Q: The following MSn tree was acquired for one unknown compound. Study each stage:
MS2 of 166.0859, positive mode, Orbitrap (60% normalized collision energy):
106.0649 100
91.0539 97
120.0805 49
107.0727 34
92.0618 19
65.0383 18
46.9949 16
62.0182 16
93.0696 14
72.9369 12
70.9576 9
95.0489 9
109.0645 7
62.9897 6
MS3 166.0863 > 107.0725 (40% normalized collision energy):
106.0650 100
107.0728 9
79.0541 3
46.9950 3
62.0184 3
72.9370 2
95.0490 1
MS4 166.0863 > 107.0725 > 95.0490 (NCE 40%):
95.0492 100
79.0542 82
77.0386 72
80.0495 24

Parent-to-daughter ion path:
C9H12NO2+ -(C2H3O2)-> C7H9N+
Question: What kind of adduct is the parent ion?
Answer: [M+H]+
Question: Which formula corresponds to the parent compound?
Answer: C9H11NO2
Question: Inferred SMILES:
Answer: Cc1ccc(NCC(=O)O)cc1
Question: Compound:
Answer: p-Tolylamino-acetic acid
